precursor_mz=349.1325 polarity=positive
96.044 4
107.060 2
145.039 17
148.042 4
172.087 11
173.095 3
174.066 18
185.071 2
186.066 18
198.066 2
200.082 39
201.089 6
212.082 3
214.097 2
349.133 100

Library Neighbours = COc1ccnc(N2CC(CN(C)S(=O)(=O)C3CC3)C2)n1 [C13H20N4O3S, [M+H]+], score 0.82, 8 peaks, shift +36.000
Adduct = [M+H]+
Neutral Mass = 348.1256
Candidate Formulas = C16H20N4O3S (-1.1 ppm), C13H18F2N4O5 (+2.0 ppm), C13H26F2O4S2 (+3.3 ppm); 41 CHNOPSFCl formulas within 5 ppm
Formula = C16H20N4O3S
Fragments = 200.082 C11H10N3O+, 186.066 C10H8N3O+, 174.066 C9H8N3O+, 172.087 C10H10N3+, 145.039 C8H5N2O+
Groups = sulfonamide; pyridine; pyrimidine
Smiles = CN(CC1CN(c2cc(=O)n3ccccc3n2)C1)S(=O)(=O)C1CC1
Name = N-methyl-N-[(1-{4-oxo-4H-pyrido[1,2-a]pyrimidin-2-yl}azetidin-3-yl)methyl]cyclopropanesulfonamide
Instrument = Orbitrap ID-X
Collision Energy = merged NCE 20/45/60
